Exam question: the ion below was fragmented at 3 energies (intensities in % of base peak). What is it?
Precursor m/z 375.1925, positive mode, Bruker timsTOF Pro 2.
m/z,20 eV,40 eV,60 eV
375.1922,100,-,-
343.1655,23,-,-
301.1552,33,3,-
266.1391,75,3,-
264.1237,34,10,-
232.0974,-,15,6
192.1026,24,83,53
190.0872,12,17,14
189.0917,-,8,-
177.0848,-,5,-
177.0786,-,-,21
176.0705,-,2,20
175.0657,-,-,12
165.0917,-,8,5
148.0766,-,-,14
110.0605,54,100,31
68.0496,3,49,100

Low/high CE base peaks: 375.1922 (C20H27N2O5+) / 68.0496 (C4H6N+).
Question: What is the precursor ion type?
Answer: [M+H]+
Question: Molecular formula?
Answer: C20H26N2O5
Question: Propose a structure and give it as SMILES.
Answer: C(C(=O)OC)C1c2cc(OC)c(OC)cc2CCN1Cc1c(C)noc1C
Question: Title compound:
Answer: methyl 2-{2-[(3,5-dimethyl-1,2-oxazol-4-yl)methyl]-6,7-dimethoxy-1,2,3,4-tetrahydroisoquinolin-1-yl}acetate
